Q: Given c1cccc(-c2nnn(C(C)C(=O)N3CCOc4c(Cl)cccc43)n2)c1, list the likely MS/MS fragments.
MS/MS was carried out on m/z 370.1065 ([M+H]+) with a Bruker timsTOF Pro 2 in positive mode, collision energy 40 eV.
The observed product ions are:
104.0500 6 C7H6N+
133.0527 4
146.0606 3 C9H8NO+
147.0667 5 C7H7N4+
160.0763 8 C10H10NO+
161.0843 60
166.0424 4 C9H9ClN+
168.0216 2 C8H7ClNO+
189.0792 100
196.0531 11 C10H11ClNO+
224.0479 4 C11H11ClNO2+
